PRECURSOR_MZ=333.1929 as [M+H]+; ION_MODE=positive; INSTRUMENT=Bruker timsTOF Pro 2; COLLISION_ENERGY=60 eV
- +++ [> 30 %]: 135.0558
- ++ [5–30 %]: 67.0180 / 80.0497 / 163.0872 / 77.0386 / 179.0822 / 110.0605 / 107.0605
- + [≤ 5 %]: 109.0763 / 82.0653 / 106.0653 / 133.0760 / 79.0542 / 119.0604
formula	C17H24N4O3
groups	amide; pyrazole
smiles	CCc1cnc(CNC(=O)c2c3c(nn2CC)C(C)OC(C)C3)o1
